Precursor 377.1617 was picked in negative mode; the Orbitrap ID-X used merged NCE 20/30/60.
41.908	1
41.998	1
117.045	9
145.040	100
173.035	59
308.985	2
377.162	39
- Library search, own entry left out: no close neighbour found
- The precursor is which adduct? [M-H]-
- What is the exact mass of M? 378.1692
- Which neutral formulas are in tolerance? C11H20F2N10O3 (+0.5 ppm), C21H22N4O3 (-0.6 ppm), C12H28ClFN4O6 (+2.2 ppm), C17H31Cl2F3O (-3.8 ppm); 43 CHNOPSFCl formulas within 5 ppm
- Deduce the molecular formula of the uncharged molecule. C21H22N4O3
- Top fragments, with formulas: 173.035 C9H5N2O2-, 145.040 C8H5N2O-, 117.045 C7H5N2-
- Assigned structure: O=C(Cn1c(=O)[nH]c2ccccc21)N1CCCN(C(=O)c2ccccc2)CC1
